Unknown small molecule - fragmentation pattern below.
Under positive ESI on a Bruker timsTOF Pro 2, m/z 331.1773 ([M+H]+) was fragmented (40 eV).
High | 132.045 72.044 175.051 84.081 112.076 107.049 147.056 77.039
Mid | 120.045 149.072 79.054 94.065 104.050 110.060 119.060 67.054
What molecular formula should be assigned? C17H22N4O3. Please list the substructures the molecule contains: urea; benzene ring; piperidine. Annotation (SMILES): CN(C)C(=O)N1CCC(c2nc(COc3ccccc3)no2)CC1.
